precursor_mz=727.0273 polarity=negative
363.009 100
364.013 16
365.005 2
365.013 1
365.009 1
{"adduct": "[2M-H]-", "neutral_mass": "364.0163", "formula": "C13H11F3N2O3S2", "rdbe": "8", "instrument": "Bruker timsTOF Pro 2", "collision_energy": "20 eV", "ccs": "245.5"}
